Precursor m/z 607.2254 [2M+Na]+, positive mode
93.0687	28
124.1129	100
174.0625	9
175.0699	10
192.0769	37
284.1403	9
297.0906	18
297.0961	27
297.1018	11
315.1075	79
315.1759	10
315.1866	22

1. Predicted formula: C13H16N4O4
2. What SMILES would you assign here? COC(=O)C(CO)NC(=O)c1cnn2c(C)cc(C)nc12
3. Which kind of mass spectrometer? Bruker timsTOF Pro 2
4. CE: 60 eV
5. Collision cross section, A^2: 241.8
